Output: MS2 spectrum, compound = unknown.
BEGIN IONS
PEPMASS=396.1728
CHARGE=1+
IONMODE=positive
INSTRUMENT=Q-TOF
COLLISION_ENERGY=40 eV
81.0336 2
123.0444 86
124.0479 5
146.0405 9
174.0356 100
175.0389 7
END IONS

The [M+H]+ assignment implies a neutral mass of 396.1728 - 1.0073 = 395.1655 Da.
Of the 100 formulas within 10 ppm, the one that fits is C22H22FN3O3 (+2.5 ppm, RDBE 13).
Fragment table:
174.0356 C10H5FNO+, loss of C12H18N2O2
146.0405 C9H5FN+, loss of C13H18N2O3
123.0444 C7H7O2+, loss of C15H16FN3O
Possible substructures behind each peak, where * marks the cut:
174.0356 *C(=O)c1cc(F)cc2cccnc12
146.0405 *c1cc(F)cc2cccnc12
123.0444 *C(=O)c1cc(C)oc1C
The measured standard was N-[1-(6-fluoroquinoline-8-carbonyl)piperidin-4-yl]-2,5-dimethylfuran-3-carboxamide (C22H22FN3O3), SMILES Cc1cc(C(=O)NC2CCN(C(=O)c3cc(F)cc4cccnc34)CC2)c(C)o1.
